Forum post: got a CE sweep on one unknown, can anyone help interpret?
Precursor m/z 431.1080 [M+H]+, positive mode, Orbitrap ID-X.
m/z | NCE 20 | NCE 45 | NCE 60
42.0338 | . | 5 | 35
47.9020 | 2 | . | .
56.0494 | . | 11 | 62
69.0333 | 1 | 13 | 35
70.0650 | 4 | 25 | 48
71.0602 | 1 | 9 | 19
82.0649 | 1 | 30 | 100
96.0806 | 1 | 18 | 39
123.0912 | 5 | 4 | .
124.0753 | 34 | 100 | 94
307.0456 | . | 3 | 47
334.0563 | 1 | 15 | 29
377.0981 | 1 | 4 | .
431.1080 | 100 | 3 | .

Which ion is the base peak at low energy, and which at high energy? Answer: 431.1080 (C21H18ClF2N4O2+) and 82.0649 (C5H8N+), respectively.
Deduce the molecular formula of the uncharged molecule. C21H17ClF2N4O2
Enter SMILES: C=CC(=O)N1CCN(c2ncnc3c(F)c(-c4c(O)cccc4F)c(Cl)cc23)CC1
